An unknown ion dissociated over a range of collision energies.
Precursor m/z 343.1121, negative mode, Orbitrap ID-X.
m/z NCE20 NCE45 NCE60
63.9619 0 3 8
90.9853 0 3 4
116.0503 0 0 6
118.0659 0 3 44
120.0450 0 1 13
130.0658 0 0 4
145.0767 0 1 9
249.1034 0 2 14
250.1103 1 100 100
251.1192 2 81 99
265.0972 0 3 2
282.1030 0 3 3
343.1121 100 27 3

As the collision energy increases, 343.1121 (C18H19N2O3S-) gives way to 250.1103 (C16H14N2O-) as the dominant ion.
{"adduct": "[M-H]-", "fragments": "251.1192 C16H15N2O-; 250.1103 C16H14N2O-; 249.1034 C16H13N2O-; 120.0450 C7H6NO-; 118.0659 C8H8N-", "formula": "C18H20N2O3S", "smiles": "CCS(=O)(=O)Nc1ccc2c(c1)CN(C(=O)c1ccccc1)CC2"}
